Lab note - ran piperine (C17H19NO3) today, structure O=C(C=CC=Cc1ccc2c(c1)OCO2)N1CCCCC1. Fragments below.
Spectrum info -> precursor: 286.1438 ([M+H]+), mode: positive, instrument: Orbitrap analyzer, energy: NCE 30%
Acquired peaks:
69.0699 4 C5H9+
112.0758 7 C6H10NO+
135.0443 22 C8H7O2+
143.0495 4 C10H7O+
171.0446 5 C11H7O2+
173.0602 4 C11H9O2+
201.0549 100 C12H9O3+
286.1443 22 C17H20NO3+
